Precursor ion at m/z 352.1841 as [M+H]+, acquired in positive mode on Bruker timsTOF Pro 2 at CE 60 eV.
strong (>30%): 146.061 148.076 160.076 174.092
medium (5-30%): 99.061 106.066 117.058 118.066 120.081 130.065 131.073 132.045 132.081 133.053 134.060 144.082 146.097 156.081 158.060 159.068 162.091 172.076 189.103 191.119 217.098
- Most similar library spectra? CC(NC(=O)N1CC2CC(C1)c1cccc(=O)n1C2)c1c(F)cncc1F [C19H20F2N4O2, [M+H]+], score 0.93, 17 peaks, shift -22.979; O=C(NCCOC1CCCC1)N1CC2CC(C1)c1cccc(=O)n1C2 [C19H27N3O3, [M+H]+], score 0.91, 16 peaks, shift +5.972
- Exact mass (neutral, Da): 351.1758
- So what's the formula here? C18H23F2N3O2
- Fragment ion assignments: 217.098 C12H13N2O2+; 174.092 C11H12NO+; 148.076 C9H10NO+; 146.061 C9H8NO+; 133.053 C8H7NO+
- Neutral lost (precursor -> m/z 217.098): C6H11F2N
- SMILES: O=C(NC1CCC(F)(F)CC1)N1CC2CC(C1)c1cccc(=O)n1C2
